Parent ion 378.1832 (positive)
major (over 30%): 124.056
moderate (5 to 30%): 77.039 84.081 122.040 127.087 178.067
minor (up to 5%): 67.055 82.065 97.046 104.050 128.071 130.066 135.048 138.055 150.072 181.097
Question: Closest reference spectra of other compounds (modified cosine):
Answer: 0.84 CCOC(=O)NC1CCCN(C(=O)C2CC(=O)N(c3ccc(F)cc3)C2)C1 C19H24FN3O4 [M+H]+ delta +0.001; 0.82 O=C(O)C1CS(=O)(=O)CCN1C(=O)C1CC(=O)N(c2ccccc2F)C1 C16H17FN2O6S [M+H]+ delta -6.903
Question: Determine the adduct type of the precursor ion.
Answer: [M+H]+
Question: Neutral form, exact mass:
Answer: 377.1751
Question: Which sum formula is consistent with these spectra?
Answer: C19H24FN3O4
Question: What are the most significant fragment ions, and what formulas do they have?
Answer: 178.067 C10H9FNO+, 124.056 C7H7FN+, 122.040 C7H5FN+, 84.081 C5H10N+, 77.039 C6H5+
Question: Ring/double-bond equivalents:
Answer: 9
Question: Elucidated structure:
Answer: CCOC(=O)N1CCC(NC(=O)C2CC(=O)N(c3ccccc3F)C2)CC1
Question: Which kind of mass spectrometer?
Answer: Bruker timsTOF Pro 2
Question: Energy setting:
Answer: 60 eV
Question: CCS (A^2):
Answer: 181.7
